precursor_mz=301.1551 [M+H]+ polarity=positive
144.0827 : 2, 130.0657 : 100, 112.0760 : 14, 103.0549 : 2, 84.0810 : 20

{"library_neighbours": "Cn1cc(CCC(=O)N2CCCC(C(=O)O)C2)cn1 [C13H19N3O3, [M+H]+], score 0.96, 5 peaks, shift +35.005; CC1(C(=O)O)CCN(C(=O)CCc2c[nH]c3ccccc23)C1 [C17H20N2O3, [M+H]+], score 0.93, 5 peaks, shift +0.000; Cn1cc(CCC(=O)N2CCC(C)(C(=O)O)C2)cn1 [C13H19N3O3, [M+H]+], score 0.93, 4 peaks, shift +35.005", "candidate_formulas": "C10H26ClN4O2P (-1.2 ppm), C17H20N2O3 (+1.4 ppm), C12H20F4N2O2 (+5.8 ppm), C11H22F2N2O5 (-6.2 ppm); 33 CHNOPSFCl formulas within 10 ppm", "formula": "C17H20N2O3", "precursor_ion": "C17H21N2O3+", "smiles": "CC1(C(=O)O)CCN(C(=O)CCc2ccc3[nH]ccc3c2)C1", "instrument": "Bruker timsTOF Pro 2", "collision_energy": "40 eV", "ccs": "171.3"}
